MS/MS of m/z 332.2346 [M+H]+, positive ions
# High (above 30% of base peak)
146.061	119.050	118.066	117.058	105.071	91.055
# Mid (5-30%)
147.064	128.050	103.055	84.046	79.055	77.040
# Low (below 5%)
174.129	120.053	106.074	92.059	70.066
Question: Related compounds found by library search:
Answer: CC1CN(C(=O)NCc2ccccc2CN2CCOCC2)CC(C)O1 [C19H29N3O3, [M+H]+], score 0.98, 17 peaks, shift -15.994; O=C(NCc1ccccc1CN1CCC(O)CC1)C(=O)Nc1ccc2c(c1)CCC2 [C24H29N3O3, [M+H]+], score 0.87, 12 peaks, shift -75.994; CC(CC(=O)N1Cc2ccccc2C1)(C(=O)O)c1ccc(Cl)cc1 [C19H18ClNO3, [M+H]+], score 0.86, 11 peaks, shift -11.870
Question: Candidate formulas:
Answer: C18H34ClNO2 (-1.5 ppm), C19H29N3O2 (+4.1 ppm), C14H27F2N7 (-6.9 ppm), C14H29F4N3O (+8.0 ppm); 13 CHNOPSFCl formulas within 10 ppm
Question: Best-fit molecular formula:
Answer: C19H29N3O2
Question: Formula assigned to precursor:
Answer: C19H30N3O2+
Question: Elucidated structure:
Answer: CC1CN(C(=O)NCc2ccccc2CN2CCCC2)CC(C)O1
Question: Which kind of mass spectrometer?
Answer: Bruker timsTOF Pro 2
Question: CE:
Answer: 60 eV
